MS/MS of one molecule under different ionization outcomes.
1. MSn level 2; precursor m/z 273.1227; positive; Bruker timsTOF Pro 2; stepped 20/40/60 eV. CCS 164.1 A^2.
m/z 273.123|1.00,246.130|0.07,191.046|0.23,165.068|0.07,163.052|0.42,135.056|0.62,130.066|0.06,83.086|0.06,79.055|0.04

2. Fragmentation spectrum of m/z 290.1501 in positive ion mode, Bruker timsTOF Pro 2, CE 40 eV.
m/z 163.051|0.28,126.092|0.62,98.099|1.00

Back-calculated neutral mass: 289.1420 from 273.1227 as [M+H-NH3]+, 289.1428 from 290.1501 as [M+H]+.
Formula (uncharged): C15H19N3O3
Note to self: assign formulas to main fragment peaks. from the [M+H-NH3]+ precursor, 191.046 C9H7N2O3+; 165.068 C8H9N2O2+; 163.052 C8H7N2O2+; 135.056 C7H7N2O+; 130.066 C9H8N+
Give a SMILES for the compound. NC1CCCC(C(=O)Nc2ccc3c(c2)OCC(=O)N3)C1
